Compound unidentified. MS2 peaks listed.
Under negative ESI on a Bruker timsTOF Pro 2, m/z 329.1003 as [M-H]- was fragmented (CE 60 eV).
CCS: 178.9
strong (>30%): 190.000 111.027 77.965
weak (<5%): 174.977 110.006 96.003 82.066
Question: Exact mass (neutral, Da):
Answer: 330.1072
Question: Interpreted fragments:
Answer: 190.000 C6H8NO2S2-, 111.027 C6H7S-, 96.003 C5H4S-, 77.965 NO2S-
Question: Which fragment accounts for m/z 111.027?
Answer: C6H7S-
Question: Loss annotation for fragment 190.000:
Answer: C8H13NO
Question: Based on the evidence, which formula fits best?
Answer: C14H22N2O3S2
Question: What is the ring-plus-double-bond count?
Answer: 5
Question: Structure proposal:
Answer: CCc1ccc(S(=O)(=O)NC(C)C(=O)NC2CCCC2)s1
